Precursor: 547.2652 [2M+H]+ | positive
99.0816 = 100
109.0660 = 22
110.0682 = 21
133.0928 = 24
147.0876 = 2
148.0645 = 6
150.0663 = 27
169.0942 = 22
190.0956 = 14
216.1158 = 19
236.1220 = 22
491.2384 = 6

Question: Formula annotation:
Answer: C12H17F2N3O2
Question: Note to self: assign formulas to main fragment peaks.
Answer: 150.0663 C7H8N3O+, 99.0816 C6H11O+
Question: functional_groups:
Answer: amide; pyrazole
Question: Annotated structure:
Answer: Cc1[nH]nc(C(F)F)c1NC(=O)C1OC(C)CC1C
Question: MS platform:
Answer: Bruker timsTOF Pro 2
Question: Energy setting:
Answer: 60 eV
Question: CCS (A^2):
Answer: 219.9
